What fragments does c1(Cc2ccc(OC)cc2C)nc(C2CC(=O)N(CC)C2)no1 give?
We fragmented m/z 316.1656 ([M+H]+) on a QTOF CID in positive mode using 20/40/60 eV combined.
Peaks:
79.0546 (26), 84.0565 (29), 91.0546 (54), 103.0548 (31), 105.0705 (41), 109.0771 (35), 112.0764 (87), 112.0876 (85), 135.0811 (999), 154.0982 (348), 274.1555 (244), 316.1657 (389)
